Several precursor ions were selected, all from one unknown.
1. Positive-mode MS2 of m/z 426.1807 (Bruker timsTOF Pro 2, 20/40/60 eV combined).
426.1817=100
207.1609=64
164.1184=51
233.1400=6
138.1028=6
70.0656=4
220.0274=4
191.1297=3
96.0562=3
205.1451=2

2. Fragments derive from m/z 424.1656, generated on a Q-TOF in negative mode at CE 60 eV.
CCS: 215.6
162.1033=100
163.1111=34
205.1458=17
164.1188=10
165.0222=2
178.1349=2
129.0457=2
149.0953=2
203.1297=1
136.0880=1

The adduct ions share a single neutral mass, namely 425.1734 from 426.1807 as [M+H]+, 425.1729 from 424.1656 as [M-H]-.
- Which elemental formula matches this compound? C21H24ClN7O
- Which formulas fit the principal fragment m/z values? from the [M-H]- precursor, 205.1458 C11H17N4-, 164.1188 C9H14N3-, 162.1033 C9H12N3-
- What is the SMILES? CC1c2nnc(C3CCCC3)n2CCN1C(=O)Nc1cnn(-c2ccccc2Cl)c1
